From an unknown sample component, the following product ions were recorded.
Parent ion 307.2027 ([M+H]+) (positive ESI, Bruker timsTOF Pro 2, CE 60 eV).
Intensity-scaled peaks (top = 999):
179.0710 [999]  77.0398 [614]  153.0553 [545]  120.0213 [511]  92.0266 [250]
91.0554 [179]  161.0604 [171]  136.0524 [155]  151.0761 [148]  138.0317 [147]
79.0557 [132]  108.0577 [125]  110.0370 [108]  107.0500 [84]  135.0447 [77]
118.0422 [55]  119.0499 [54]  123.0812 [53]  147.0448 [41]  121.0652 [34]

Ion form [M+H]+; neutral M computed as 307.2027 - 1.0073 = 306.1954.
Searched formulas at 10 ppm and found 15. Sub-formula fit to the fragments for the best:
C17H26N2O3 +3.5 ppm, 83%
C15H28F2N2S +4.2 ppm, 38%
C12H27ClN6O +6.3 ppm, 74%
C11H27N6O2P +6.9 ppm, 76%
C10H23FN8O2 +8.6 ppm, 49%
C17H26N2O3 is favoured by the fragmentation data (+3.5 ppm; RDBE 6).
Annotated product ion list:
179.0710 C10H11O3+, loss of C7H16N2
153.0553 C8H9O3+, loss of C9H18N2
120.0213 C7H4O2+, loss of C10H23N2O
92.0266 C6H4O+, loss of C11H23N2O2
77.0398 C6H5+, loss of C11H22N2O3; phenyl
Which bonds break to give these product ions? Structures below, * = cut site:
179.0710 *Cc1cc(OC)c2c(c1)OCCO2
153.0553 *Oc1cc(*)cc2c1OCCO2
Hit: [(8-methoxy-2,3-dihydro-1,4-benzodioxin-6-yl)methyl][(1-methylpiperidin-3-yl)methyl]amine, C17H26N2O3, COc1cc(CNCC2CCCN(C)C2)cc2c1OCCO2
